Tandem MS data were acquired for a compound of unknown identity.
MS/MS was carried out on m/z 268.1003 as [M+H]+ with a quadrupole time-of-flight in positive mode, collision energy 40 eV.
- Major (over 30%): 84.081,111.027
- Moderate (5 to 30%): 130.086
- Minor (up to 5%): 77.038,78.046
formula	C13H17NO3S
rdbe	6
smiles	Cc1ccc(CC(=O)N(C2CC2)C(C)C(=O)O)s1
name	2-[N-cyclopropyl-2-(5-methylthiophen-2-yl)acetamido]propanoic acid
